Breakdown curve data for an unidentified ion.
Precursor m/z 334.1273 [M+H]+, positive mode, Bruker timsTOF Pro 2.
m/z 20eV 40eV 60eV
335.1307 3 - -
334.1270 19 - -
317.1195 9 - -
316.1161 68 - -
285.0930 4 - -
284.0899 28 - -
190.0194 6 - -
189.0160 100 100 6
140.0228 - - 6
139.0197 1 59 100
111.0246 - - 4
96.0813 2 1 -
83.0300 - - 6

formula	C15H18F3NO4
name	1-[4-(difluoromethoxy)-2-fluorobenzoyl]-4-(methoxymethyl)piperidin-4-ol
smiles	COCC1(O)CCN(C(=O)c2ccc(OC(F)F)cc2F)CC1
